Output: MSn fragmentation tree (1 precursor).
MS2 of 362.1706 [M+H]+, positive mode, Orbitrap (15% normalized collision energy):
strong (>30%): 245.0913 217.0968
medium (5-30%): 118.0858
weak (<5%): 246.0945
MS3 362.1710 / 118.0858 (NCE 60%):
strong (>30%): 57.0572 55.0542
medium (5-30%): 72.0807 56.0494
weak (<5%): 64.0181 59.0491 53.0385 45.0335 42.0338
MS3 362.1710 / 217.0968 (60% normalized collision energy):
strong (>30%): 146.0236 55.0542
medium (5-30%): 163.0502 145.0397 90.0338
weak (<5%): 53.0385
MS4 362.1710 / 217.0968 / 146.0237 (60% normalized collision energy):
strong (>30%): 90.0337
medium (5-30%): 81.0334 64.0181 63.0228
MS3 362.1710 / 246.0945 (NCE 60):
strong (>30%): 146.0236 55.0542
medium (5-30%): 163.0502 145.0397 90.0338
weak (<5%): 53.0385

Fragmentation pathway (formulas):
C18H24N3O5+, minus C13H12N2O3 gives C5H12NO2+
C18H24N3O5+, minus C6H11NO3 gives C12H13N2O2+, minus C4H9N gives C8H4NO2+
Q: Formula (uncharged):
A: C18H23N3O5
Q: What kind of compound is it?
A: Organic acids and derivatives / Carboxylic acids and derivatives
Q: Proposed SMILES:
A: N(C(=O)C(C(C)C)n1c(=O)[nH]c2ccccc2c1=O)C(C(=O)O)C(C)C
Q: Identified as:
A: (S)-2-((S)-2-(2,4-dioxo-1,2-dihydroquinazolin-3(4H)-yl)-3-methylbutanamido)-3-methylbutanoic acid
